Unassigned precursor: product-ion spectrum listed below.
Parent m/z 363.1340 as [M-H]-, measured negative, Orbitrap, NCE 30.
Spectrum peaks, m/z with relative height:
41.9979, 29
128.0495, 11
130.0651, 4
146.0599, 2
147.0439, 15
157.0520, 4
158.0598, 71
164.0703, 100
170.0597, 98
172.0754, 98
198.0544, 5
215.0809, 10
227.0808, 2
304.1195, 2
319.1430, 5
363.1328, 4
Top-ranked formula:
C21H20N2O4
What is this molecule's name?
EiM08-11072
Output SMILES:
n1(CC(=O)NC(Cc2ccccc2)C(=O)O)cc(C(C)=O)c2ccccc21
